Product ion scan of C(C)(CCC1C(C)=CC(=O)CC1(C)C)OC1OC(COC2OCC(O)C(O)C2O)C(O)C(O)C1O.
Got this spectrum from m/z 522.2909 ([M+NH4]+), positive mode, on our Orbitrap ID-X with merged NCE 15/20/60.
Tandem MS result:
strong (>30%): 207.066 211.170 373.222
medium (5-30%): 133.101 135.117 175.148 177.055 193.159
